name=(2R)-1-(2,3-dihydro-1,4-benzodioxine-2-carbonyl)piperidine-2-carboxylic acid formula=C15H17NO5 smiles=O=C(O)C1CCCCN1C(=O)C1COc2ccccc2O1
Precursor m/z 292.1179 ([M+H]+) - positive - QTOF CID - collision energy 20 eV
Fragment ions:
246.1132 100
135.0448 30
292.1185 27
130.0870 24
218.1187 19
84.0814 16
274.1076 7
264.1240 7
Collision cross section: 162.3
